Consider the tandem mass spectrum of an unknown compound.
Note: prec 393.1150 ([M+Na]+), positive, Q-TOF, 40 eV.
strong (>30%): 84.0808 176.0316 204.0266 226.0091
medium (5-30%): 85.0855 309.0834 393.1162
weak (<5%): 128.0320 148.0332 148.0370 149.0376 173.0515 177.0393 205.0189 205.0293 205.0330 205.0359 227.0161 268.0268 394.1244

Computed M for [M+Na]+: 393.1150 - 22.9892 = 370.1258
10 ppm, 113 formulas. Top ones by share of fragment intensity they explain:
C11H15FN10O4 -1.1 ppm, 97%
C16H17F3N4O3 +1.4 ppm, 97%
C14H14N10O3 +2.0 ppm, 97%
C12H19N8O4P -2.5 ppm, 97%
The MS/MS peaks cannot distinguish C16H17F3N4O3 from C14H14N10O3. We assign C16H17F3N4O3 (+1.4 ppm error, RDBE 9).
With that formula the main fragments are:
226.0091 C8H4F3NNaO2+, loss of C8H13N3O
204.0266 C8H5F3NO2+, loss of C8H12N3NaO
176.0316 C7H5F3NO+, loss of C9H12N3NaO2
84.0808 C5H10N+, loss of C11H7F3N3NaO3; tetrahydropyridinium (piperidine type)
Observed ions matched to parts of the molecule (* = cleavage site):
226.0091 *C(=O)Cn1cccc(C(F)(F)F)c1=O
204.0266 *C(=O)Cn1cccc(C(F)(F)F)c1=O
176.0316 *Cn1cccc(C(F)(F)F)c1=O
84.0808 *C1CCCCN1*
Answer: C16H17F3N4O3, Cc1nc(C2CCCCN2C(=O)Cn2cccc(C(F)(F)F)c2=O)no1
Spatial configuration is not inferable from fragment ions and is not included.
